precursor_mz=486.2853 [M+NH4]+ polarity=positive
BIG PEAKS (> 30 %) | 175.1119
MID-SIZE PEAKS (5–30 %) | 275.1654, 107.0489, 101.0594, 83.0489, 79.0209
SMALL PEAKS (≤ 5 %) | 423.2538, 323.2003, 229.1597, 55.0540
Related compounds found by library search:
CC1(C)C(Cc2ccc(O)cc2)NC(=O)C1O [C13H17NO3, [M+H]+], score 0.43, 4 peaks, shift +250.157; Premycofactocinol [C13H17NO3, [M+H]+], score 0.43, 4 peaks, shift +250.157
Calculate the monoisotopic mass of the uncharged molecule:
468.2512
Give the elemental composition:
C28H36O6
Which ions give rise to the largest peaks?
423.2538 C27H35O4+, 323.2003 C22H27O2+, 275.1654 C17H23O3+, 229.1597 C16H21O+, 175.1119 C12H15O+, 101.0594 C5H9O2+, 83.0489 C5H7O+, 55.0540 C4H7+
Give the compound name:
clinofibrate
Can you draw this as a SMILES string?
CCC(C)(Oc1ccc(C2(c3ccc(OC(C)(CC)C(=O)O)cc3)CCCCC2)cc1)C(=O)O
Instrument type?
Orbitrap ID-X
Collision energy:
NCE 30%
